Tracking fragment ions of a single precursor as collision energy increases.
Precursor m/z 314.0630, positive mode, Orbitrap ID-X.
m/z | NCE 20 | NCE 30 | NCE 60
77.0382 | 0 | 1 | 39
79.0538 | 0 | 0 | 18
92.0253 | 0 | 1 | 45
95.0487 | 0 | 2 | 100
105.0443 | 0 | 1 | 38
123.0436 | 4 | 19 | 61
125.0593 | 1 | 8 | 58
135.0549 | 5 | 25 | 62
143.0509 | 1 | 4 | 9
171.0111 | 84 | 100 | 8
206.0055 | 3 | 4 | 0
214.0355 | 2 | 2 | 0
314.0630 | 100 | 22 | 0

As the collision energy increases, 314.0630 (C12H16N3O3S2+) gives way to 95.0487 (C6H7O+) as the dominant ion.
- Which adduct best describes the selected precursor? [M+H]+
- Exercise: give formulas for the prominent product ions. 171.0111 C7H7O3S+, 95.0487 C6H7O+, 79.0538 C6H7+, 77.0382 C6H5+
- Empirical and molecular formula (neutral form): C12H15N3O3S2
- In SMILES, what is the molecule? COc1ccc(S(=O)(=O)Nc2nnc(C(C)C)s2)cc1
- What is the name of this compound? N-(5-isopropyl-1,3,4-thiadiazol-2-yl)-4-methoxybenzenesulfonamide
